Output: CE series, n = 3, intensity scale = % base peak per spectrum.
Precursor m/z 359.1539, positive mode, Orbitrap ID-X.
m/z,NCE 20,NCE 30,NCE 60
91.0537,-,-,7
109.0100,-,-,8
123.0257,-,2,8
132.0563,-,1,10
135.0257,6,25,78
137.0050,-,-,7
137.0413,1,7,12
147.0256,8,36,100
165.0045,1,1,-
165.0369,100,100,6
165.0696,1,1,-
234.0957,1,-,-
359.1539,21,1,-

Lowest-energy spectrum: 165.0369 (C9H9OS+) on top. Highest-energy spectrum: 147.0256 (C9H7S+) on top.
ADDUCT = [M+H]+
FRAGMENTS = 165.0369 C9H9OS+, 147.0256 C9H7S+, 137.0413 C8H9S+, 135.0257 C8H7S+
FORMULA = C18H22N4O2S
SMILES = CCSc1ccccc1C(=O)N1CCC(n2cc(NC(C)=O)cn2)C1
